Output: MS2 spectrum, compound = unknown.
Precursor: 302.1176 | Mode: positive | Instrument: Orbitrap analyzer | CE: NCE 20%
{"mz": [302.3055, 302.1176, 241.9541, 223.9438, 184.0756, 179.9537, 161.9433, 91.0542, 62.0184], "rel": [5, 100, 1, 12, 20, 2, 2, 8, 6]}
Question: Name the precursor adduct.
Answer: [M+H]+
Question: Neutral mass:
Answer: 301.1103
Question: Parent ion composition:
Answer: C20H16NO2+
Question: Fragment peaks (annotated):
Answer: 184.0756 C12H10NO+, 91.0542 C7H7+
Question: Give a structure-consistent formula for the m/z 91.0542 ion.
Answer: C7H7+
Question: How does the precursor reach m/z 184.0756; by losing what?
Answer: C8H6O
Question: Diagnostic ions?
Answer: 91.0542 = benzyl/tropylium
Question: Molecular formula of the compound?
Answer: C20H15NO2
Question: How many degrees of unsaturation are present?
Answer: 14
Question: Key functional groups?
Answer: amide, benzene ring, furan
Question: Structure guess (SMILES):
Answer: O=C(Cc1ccccc1)Nc1ccc2c(c1)oc1ccccc12
